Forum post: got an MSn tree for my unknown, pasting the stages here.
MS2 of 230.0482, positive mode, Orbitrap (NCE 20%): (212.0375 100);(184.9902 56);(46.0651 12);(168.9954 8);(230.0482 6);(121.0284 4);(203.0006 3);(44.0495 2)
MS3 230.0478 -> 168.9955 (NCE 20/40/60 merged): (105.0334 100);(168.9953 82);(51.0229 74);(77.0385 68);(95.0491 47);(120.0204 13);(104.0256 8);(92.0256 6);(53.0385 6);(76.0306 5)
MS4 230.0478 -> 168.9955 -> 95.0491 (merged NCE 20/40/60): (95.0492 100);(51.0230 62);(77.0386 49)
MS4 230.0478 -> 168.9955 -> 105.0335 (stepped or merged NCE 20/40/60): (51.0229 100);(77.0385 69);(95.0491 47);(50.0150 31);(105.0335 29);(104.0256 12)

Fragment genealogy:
C9H12NO4S+ -(C2H7NO)-> C7H5O3S+ -(O2S)-> C7H5O+
- Fragmented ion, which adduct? [M+H]+
- Give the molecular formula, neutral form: C9H11NO4S
- Tentative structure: c1(C(=O)O)ccccc1S(=O)(=O)N(C)C
